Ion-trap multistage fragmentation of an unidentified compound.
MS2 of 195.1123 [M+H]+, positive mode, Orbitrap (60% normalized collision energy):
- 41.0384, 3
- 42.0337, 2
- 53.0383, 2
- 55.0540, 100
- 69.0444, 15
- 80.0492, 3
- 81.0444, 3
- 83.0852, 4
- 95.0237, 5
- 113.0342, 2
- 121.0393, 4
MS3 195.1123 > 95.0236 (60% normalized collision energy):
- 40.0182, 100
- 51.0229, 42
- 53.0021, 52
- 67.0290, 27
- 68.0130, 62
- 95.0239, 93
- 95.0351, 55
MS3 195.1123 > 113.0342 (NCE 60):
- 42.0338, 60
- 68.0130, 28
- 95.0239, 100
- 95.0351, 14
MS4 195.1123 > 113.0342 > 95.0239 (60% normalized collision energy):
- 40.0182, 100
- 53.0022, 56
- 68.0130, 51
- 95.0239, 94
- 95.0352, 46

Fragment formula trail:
C10H15N2O2+ -(C6H12O)-> C4H3N2O+
C10H15N2O2+ -(C6H10)-> C4H5N2O2+ -(H2O)-> C4H3N2O+
1. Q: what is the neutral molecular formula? C10H14N2O2
2. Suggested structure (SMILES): O=C(O)c1cn[nH]c1C1CCCCC1
